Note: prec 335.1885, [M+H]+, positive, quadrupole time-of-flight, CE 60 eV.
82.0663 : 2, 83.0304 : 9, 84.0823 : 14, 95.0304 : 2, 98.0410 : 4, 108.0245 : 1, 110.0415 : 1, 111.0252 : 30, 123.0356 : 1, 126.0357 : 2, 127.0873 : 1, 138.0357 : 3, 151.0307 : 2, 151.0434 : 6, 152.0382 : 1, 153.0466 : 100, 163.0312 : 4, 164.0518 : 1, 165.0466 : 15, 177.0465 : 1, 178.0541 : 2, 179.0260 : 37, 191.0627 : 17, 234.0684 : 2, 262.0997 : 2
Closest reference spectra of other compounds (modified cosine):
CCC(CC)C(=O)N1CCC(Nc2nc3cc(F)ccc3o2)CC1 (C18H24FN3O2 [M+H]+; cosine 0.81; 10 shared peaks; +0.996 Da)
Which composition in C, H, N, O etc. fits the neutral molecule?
C17H23FN4O2
Interpreted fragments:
191.0627 C10H8FN2O+, 165.0466 C8H6FN2O+, 153.0466 C7H6FN2O+
SMILES:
CC(C)(C)NC(=O)N1CCC(Nc2nc3cc(F)ccc3o2)CC1
